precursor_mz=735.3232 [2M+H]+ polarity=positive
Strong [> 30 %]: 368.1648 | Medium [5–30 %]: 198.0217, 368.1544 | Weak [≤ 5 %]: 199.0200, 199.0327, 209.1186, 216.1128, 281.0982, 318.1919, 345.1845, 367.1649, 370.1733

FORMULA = C17H25N3O4S
GROUPS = amide, tertiary amine, sulfonamide, benzene ring, morpholine, pyrrolidine
SMILES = Cc1c(C(=O)N2CCC(N3CCOCC3)C2C)cccc1S(N)(=O)=O
INSTRUMENT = Bruker timsTOF Pro 2
COLLISION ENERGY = stepped 20/40/60 eV
CCS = 269.2
